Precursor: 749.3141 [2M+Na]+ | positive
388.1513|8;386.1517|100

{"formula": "C18H25N3O3S", "instrument": "Bruker timsTOF Pro 2", "collision_energy": "40 eV", "ccs": "278.4"}
